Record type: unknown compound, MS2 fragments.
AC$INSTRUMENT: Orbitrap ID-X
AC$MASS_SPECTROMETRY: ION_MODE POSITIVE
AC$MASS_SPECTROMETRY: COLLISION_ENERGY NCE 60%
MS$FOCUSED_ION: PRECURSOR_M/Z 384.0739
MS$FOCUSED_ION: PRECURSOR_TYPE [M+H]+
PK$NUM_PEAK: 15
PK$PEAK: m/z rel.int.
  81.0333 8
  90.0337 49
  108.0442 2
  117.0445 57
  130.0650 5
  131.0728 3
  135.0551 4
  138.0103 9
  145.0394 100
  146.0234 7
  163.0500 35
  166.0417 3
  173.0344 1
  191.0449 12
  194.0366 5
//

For [M+H]+ the neutral molecule weighs 384.0739 - 1.0073 = 383.0666.
Of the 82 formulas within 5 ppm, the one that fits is C19H14ClN3O4 (-1.7 ppm, RDBE 14).
Can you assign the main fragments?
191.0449 C9H7N2O3+, loss of C10H8ClNO
163.0500 C8H7N2O2+, loss of C11H8ClNO2
146.0234 C8H4NO2+, loss of C11H11ClN2O2
145.0394 C8H5N2O+, loss of C11H10ClNO3
138.0103 C7H5ClN+, loss of C12H10N2O4
117.0445 C7H5N2+, loss of C12H10ClNO4
90.0337 C6H4N+, loss of C13H11ClN2O4
We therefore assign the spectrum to O=C(OC1CCN(c2ccccc2Cl)C1=O)c1n[nH]c(=O)c2ccccc12, a compound of formula C19H14ClN3O4.
Positional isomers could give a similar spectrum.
